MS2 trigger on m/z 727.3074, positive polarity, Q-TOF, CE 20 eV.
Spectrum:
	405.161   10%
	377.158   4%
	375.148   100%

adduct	[2M+Na]+
neutral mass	352.1598
formula	C18H22F2N2O3
rdbe	8
